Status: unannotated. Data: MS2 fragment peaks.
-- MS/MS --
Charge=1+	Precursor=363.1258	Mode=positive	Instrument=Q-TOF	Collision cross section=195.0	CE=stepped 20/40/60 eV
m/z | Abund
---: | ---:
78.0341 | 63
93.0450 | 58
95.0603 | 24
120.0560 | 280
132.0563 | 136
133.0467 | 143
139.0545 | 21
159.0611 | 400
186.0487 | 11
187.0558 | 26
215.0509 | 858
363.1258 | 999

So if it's [M+H]+, the molecule itself is 363.1258 - 1.0073 = 362.1185 Da.
Accurate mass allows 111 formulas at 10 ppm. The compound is C20H15FN4O2 (+1.7 ppm, 15 rings plus double bonds).
Taking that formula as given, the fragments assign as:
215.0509 C13H8FO2+, loss of C7H8N4
159.0611 C11H8F+, loss of C9H8N4O2
120.0560 C6H6N3+, loss of C14H10FNO2
Substructure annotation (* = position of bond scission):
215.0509 *C(=O)c1ccc(Oc2ccc(F)cc2)cc1
120.0560 *c1nnc2ccccn12
Our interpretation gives 4-(4-fluorophenoxy)-N-({[1,2,4]triazolo[4,3-a]pyridin-3-yl}methyl)benzamide (C20H15FN4O2): O=C(NCc1nnc2ccccn12)c1ccc(Oc2ccc(F)cc2)cc1
